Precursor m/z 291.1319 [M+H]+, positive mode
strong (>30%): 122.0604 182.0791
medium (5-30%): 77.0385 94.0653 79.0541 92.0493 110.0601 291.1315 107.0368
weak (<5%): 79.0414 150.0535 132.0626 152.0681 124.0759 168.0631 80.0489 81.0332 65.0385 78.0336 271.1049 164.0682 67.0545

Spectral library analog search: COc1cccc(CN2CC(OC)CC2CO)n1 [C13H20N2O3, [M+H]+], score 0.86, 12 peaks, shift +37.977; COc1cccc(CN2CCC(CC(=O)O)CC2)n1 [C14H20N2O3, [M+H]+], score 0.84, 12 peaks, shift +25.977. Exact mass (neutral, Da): 290.1242. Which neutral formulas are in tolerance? C13H17F3N2O2 (+1.4 ppm), C12H22ClF3O2 (-4.9 ppm), C8H20F2N4O3S (+7.6 ppm), C7H20ClFN6O3 (-8.0 ppm); 28 CHNOPSFCl formulas within 10 ppm. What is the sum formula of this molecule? C13H17F3N2O2. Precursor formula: C13H18F3N2O2+. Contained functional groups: alcohol; methoxy; tertiary amine; pyridine; piperidine; trifluoromethyl. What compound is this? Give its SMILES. COc1cccc(CN2CCC(O)(C(F)(F)F)CC2)n1. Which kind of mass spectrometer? Bruker timsTOF Pro 2. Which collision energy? 40 eV. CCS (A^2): 158.0.
